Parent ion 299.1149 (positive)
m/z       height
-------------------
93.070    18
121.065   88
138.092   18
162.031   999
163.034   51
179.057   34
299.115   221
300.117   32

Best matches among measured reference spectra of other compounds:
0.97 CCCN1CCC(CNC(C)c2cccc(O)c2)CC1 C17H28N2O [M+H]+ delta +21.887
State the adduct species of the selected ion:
[M+H]+
Formula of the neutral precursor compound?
C15H14N4O3
Ion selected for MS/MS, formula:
C15H15N4O3+
Peak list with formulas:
179.057 C7H7N4O2+; 162.031 C7H4N3O2+; 121.065 C8H9O+
Structure, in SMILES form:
O=C(c1cnc2[nH]c(=O)[nH]c2c1)N1CC(Cc2ccoc2)C1
Instrument:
Bruker timsTOF Pro 2
Collision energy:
20 eV
CCS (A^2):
172.3
